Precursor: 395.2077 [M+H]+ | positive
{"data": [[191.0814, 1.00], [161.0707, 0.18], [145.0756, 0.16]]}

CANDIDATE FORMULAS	C22H26N4O3 (-0.2 ppm), C17H35ClN4S2 (+3.2 ppm), C19H33ClF2N2S (-4.3 ppm); 37 CHNOPSFCl formulas within 5 ppm
FORMULA	C22H26N4O3
FRAGMENTS	191.0814 C10H11N2O2+, 161.0707 C9H9N2O+, 145.0756 C9H9N2+
SMILES	Cc1ccc(N2CCCC(NC(=O)c3cccnc3N3CCOCC3)C2=O)cc1
INSTRUMENT	Orbitrap ID-X
COLLISION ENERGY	NCE 30%
